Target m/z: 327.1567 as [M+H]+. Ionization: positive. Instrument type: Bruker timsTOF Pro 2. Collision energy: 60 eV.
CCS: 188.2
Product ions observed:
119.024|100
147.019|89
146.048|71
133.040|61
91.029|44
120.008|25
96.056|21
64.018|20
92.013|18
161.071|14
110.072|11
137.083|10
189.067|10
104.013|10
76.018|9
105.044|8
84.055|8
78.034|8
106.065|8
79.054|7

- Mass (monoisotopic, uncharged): 326.1491
- Annotate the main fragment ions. 147.019 C7H3N2O2+, 133.040 C7H5N2O+, 119.024 C6H3N2O+
- How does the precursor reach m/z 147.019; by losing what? C9H16N4
- Elemental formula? C16H18N6O2
- IHD? 11
- Give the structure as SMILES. CCCc1noc2ncc(C(=O)N3CCn4c(C)nnc4C3)cc12
